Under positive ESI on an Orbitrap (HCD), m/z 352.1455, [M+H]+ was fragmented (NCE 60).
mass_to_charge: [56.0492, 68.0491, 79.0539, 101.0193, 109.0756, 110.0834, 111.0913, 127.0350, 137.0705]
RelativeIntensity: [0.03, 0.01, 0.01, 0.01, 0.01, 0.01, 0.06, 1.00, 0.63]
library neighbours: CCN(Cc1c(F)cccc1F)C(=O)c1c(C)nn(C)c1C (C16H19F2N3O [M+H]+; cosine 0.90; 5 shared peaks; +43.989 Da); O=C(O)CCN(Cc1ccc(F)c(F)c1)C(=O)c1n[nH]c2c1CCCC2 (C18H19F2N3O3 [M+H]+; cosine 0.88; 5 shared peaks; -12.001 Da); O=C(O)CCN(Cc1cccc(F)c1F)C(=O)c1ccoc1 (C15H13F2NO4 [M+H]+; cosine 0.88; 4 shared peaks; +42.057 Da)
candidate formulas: C10H24F3N5OS2 (+2.2 ppm), C17H19F2N3O3 (-3.5 ppm), C9H21ClF3N7O2 (-4.3 ppm); 34 CHNOPSFCl formulas within 5 ppm
formula: C17H19F2N3O3
fragments: 137.0705 C7H9N2O+; 127.0350 C7H5F2+; 111.0913 C6H11N2+; 56.0492 C3H6N+
name: 3-{N-[(3,4-difluorophenyl)methyl]-1-(1,3,5-trimethyl-1H-pyrazol-4-yl)formamido}propanoic acid
smiles: Cc1nn(C)c(C)c1C(=O)N(CCC(=O)O)Cc1ccc(F)c(F)c1
